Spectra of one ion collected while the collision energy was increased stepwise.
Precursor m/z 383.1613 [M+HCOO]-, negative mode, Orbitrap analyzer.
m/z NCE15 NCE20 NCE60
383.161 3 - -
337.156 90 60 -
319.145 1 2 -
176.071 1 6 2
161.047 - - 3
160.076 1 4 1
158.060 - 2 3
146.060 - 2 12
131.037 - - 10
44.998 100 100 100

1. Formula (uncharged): C20H22N2O3
2. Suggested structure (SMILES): CNC(=O)c1cccc(CCNC(=O)c2cccc3c2CCOC3)c1
